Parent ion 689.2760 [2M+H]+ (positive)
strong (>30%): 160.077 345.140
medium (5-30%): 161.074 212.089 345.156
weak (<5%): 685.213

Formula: C19H18F2N2O2
Precursor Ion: C38H37F4N4O4+
Fragments: 345.140 C19H19F2N2O2+
Smiles: CC(NC(=O)CCc1ccc(F)cc1F)c1ccc2c(c1)CC(=O)N2
Name: 3-(2,4-difluorophenyl)-N-[1-(2-oxo-2,3-dihydro-1H-indol-5-yl)ethyl]propanamide
Instrument: Bruker timsTOF Pro 2
Collision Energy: 20 eV
Ccs: 234.2
